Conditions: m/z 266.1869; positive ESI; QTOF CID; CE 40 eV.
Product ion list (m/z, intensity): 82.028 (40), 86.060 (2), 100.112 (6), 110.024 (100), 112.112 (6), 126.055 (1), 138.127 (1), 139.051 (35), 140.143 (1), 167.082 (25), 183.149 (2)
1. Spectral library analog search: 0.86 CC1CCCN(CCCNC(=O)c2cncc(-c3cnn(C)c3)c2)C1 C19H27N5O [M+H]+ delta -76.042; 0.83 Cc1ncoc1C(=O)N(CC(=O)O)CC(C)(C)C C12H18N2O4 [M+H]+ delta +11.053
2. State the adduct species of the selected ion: [M+H]+
3. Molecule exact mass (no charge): 265.1790
4. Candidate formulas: C7H23N9S (-0.3 ppm), C14H23N3O2 (+2.2 ppm), C12H28NO3P (-4.0 ppm), C13H28ClNO2 (-4.7 ppm), C7H20FN9O (+8.1 ppm); 7 CHNOPSFCl formulas within 10 ppm
5. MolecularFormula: C14H23N3O2
6. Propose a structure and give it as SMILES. Cc1cc(C(=O)NCCCN2CCC(C)CC2)on1
